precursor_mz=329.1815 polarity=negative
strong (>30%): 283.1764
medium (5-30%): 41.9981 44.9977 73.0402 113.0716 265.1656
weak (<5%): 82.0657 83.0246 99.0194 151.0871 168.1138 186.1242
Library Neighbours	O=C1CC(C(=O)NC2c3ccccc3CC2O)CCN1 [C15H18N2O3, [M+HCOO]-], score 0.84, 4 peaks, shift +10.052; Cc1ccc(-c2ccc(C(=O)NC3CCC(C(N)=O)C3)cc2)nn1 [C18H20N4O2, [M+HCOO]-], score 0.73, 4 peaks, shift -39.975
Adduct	[M+HCOO]-
Formula	C13H24N4O3
Precursor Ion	C14H25N4O5-
Fragments	283.1764 C13H23N4O3-; 265.1656 C13H21N4O2-; 113.0716 C5H9N2O-; 73.0402 C2H5N2O-; 41.9981 CNO-
Groups	amide; secondary amine; pyrrolidine
Smiles	CC(C)CC(NC(=O)C1CCCN1)C(=O)NCC(N)=O
Name	Melanostatin
Reported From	Streptomyces clavifer
Instrument	Orbitrap ID-X
Collision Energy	stepped or merged NCE 15/20/60
